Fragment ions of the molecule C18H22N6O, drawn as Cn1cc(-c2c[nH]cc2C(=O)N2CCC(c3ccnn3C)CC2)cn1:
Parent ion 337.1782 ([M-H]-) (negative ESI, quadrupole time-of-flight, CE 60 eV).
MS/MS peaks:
|peak_mz|norm. int.|
|:-:|:-:|
|103.030|24|
|104.038|39|
|130.041|38|
|131.049|100|
|132.032|27|
|145.040|30|
|147.055|34|
|158.036|41|
|159.045|20|
|172.051|20|
|184.051|29|
|185.071|24|
